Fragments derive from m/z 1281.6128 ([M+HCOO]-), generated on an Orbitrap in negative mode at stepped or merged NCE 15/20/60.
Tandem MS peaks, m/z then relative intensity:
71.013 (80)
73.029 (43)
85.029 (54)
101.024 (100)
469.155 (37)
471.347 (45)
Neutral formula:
C59H96O27
Suggested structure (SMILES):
CC1OC(OC2C(CO)OC(OCC3OC(OC(=O)C45CCC(C)(C)CC4C4=CCC6C7(C)CCC(OC8OCC(O)C(OC9OC(CO)C(O)C(O)C9O)C8O)C(C)(CO)C7CCC6(C)C4(C)CC5)C(O)C(O)C3O)C(O)C2O)C(O)C(O)C1O
Name:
leiyemudanoside B
